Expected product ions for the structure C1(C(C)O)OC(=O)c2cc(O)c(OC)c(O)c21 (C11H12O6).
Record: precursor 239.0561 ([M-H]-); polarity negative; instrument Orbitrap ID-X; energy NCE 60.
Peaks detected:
+++ [> 30 %]: 152.011 [C7H4O4-]; 137.024 [C7H5O3-]; 124.017 [C6H4O3-]; 109.029 [C6H5O2-]; 108.022 [C6H4O2-]
++ [5–30 %]: 180.006 [C8H4O5-]; 178.998 [C8H3O5-]; 138.032 [C7H6O3-]; 135.045 [C8H7O2-]; 123.009 [C6H3O3-]; 95.014 [C5H3O2-]
